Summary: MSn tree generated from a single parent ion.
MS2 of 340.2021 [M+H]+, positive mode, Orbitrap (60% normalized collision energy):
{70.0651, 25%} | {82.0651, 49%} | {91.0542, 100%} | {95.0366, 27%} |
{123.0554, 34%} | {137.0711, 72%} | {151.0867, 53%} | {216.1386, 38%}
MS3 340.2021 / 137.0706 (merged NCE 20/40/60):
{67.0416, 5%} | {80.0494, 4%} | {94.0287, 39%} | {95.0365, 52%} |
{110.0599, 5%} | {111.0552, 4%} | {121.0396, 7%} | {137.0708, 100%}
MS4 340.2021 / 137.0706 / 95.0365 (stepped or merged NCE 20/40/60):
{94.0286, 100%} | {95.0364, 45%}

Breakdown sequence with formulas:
C20H26N3O2+, minus C13H17NO gives C7H9N2O+, minus C2H4N gives C5H5NO+
Formula: C20H25N3O2
Smiles: COc1cnccc1N1CCN(C(=O)C(C)Cc2ccccc2)CC1
